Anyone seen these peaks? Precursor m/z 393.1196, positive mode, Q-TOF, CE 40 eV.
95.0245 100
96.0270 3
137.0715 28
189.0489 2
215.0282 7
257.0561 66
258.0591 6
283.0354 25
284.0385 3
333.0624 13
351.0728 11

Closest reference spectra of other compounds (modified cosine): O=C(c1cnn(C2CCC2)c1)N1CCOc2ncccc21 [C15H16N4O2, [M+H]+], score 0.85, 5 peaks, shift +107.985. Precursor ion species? [M+H]+. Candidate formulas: C19H24Cl2F2O2 (+0.5 ppm), C18H18F2N4O2S (+1.2 ppm), C21H17FN4OS (+4.1 ppm), C19H27Cl2FOS (-5.2 ppm), C14H19F6N2O2P (+8.9 ppm); 166 CHNOPSFCl formulas within 10 ppm. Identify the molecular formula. C18H18F2N4O2S. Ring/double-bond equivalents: 11. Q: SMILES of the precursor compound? c1(C(=O)Nc2nc(-c3ccc(OC(F)F)cc3)c(C)s2)ccnn1C(C)C. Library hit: N-{4-[4-(difluoromethoxy)phenyl]-5-methyl-1,3-thiazol-2-yl}-1-(propan-2-yl)-1H-pyrazole-5-carboxamide.
